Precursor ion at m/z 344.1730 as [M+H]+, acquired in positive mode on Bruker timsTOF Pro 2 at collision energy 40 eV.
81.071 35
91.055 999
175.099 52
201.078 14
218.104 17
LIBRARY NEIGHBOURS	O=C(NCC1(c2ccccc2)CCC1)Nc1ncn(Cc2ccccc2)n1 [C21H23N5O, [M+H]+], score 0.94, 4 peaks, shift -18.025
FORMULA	C17H21N5O3
FRAGMENTS	175.099 C9H11N4+, 91.055 C7H7+, 81.071 C6H9+
RDBE	10
SMILES	O=C(Nc1ncn(Cc2ccccc2)n1)NC1CCC(C(=O)O)CC1
